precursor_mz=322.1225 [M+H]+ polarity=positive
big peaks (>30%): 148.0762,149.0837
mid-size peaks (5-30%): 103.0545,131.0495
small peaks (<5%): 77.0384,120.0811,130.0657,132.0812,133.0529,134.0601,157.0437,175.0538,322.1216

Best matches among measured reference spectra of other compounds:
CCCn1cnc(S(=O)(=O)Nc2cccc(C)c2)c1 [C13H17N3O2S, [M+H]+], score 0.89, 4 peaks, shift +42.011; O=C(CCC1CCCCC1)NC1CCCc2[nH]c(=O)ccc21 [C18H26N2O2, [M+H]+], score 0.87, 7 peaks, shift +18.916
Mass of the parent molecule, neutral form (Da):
321.1147
Candidate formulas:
C23H15NO (-0.4 ppm), C15H19N3O3S (+1.6 ppm), C13H21FNO5P (+3.4 ppm); 51 CHNOPSFCl formulas within 10 ppm
Molecular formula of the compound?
C15H19N3O3S
Which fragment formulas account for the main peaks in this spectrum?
149.0837 C9H11NO+; 148.0762 C9H10NO+; 131.0495 C9H7O+
Total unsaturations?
8
Which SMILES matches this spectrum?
CC(C)n1cnc(S(=O)(=O)N2CCCc3cccc(O)c32)c1
Can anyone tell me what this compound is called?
1-{[1-(propan-2-yl)-1H-imidazol-4-yl]sulfonyl}-1,2,3,4-tetrahydroquinolin-8-ol
Instrument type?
Bruker timsTOF Pro 2
Collision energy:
20/40/60 eV combined
CCS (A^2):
173.3
